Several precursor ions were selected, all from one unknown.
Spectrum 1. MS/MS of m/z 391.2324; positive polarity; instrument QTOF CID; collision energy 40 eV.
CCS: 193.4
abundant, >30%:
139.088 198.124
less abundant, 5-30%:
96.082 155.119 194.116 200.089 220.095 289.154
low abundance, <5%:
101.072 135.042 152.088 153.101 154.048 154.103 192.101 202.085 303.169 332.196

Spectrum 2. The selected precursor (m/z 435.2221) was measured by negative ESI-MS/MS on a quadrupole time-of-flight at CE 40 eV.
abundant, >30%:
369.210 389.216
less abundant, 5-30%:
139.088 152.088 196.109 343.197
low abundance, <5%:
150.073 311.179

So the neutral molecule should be 390.2251 from 391.2324 as [M+H]+; 390.2239 from 435.2221 as [M+HCOO]-.
Question: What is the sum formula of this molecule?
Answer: C18H29F3N4O2
Question: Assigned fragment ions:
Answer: from the [M+H]+ precursor, 289.154 C14H20F3N2O+, 220.095 C10H13F3NO+, 198.124 C9H16N3O2+, 194.116 C9H15F3N+, 96.082 C6H10N+
Question: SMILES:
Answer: CNC(=O)CN1CCC(NC(=O)N2CCC(C(F)(F)F)C3(CCC3)C2)CC1
Question: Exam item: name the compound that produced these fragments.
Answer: N-{1-[(methylcarbamoyl)methyl]piperidin-4-yl}-9-(trifluoromethyl)-6-azaspiro[3.5]nonane-6-carboxamide
